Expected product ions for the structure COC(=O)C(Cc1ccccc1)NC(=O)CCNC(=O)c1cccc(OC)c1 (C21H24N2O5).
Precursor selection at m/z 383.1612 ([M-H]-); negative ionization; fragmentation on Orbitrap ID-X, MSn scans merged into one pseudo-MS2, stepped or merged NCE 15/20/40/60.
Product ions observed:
| Mass | RelativeIntensity | Ion |
| :--- | :--- | :--- |
| 41.998 | 90 | CNO- |
| 64.019 | 7 |  |
| 65.027 | 8 |  |
| 81.022 | 34 | C4H3NO- |
| 91.055 | 3 | C7H7- |
| 92.026 | 3 | C6H4O- |
| 109.017 | 10 | C5H3NO2- |
| 116.050 | 11 | C8H6N- |
| 117.070 | 8 | C9H9- |
| 118.066 | 17 | C8H8N- |
| 144.081 | 24 | C10H10N- |
| 150.055 | 100 | C8H8NO2- |
| 172.076 | 2 | C11H10NO- |
| 188.070 | 3 | C11H10NO2- |
| 200.071 | 82 | C12H10NO2- |
| 221.092 | 2 | C11H13N2O3- |
| 351.133 | 46 | C20H19N2O4- |
